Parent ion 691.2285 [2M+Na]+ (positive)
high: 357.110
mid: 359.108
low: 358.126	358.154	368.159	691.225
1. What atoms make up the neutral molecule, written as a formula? C16H19ClN4O2
2. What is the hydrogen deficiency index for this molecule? 9
3. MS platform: Bruker timsTOF Pro 2
4. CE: 20 eV
5. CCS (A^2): 250.1
